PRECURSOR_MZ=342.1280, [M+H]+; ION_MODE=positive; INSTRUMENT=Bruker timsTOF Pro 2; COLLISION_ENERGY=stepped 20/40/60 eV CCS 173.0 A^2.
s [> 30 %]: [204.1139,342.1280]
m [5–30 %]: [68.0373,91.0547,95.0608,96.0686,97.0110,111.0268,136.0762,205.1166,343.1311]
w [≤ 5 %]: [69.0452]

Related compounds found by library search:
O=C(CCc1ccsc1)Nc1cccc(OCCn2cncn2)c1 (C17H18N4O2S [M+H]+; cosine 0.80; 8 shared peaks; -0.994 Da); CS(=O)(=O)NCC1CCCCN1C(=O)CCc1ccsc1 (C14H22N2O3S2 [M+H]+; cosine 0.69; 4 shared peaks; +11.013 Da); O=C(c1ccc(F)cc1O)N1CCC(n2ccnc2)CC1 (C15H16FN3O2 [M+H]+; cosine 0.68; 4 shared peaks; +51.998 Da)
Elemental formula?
C18H19N3O2S
2D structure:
c1cncn1CCOc1cccc(NC(=O)CCc2ccsc2)c1
